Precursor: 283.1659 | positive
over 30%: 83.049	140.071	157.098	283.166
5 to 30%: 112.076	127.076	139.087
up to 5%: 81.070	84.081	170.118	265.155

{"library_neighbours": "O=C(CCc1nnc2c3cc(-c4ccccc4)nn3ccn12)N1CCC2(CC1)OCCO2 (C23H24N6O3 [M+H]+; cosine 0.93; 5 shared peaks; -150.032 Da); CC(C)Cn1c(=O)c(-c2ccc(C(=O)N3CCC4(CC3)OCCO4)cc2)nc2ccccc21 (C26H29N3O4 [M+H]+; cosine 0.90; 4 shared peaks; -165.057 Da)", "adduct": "[M+H]+", "candidate_formulas": "C14H22N2O4 (+2.4 ppm), C12H24F2N2OS (+3.1 ppm), C12H27O5P (-3.5 ppm); 18 CHNOPSFCl formulas within 10 ppm", "formula": "C14H22N2O4", "precursor_ion": "C14H23N2O4+", "fragments": "170.118 C9H16NO2+, 157.098 C7H13N2O2+, 140.071 C7H10NO2+, 139.087 C7H11N2O+, 127.076 C7H11O2+, 112.076 C6H10NO+, 83.049 C5H7O+", "rdbe": "5", "smiles": "O=C(CC1CCOCC1)NCCN1C(=O)CCCC1=O", "name": "N-[2-(2,6-dioxopiperidin-1-yl)ethyl]-2-(oxan-4-yl)acetamide", "instrument": "Bruker timsTOF Pro 2", "collision_energy": "stepped 20/40/60 eV", "ccs": "167.5"}
